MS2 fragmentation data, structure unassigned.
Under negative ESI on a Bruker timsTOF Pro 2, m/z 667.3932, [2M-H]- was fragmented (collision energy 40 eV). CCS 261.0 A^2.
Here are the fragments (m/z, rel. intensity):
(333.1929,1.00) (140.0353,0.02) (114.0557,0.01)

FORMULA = C17H26N4O3
SMILES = CCCc1c(NC(=O)NC2CC(C(=O)O)C2)cnn1C1CCCC1
NAME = (1r,3r)-3-{[(1-cyclopentyl-5-propyl-1H-pyrazol-4-yl)carbamoyl]amino}cyclobutane-1-carboxylic acid
